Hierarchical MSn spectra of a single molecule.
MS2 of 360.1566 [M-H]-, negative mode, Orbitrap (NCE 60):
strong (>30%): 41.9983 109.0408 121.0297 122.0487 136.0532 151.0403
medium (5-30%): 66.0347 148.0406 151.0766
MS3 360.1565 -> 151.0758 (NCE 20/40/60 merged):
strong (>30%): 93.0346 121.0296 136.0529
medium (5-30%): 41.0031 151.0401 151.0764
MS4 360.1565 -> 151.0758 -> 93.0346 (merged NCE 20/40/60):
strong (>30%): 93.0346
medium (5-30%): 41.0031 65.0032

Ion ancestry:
C18H22N3O5- -(C9H11N3O3)-> C9H11O2- -(C3H6O)-> C6H5O-
FORMULA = C18H23N3O5
SMILES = COc1cc(OC)cc(C(C(=O)O)N2CCCC(c3nc(C)no3)C2)c1
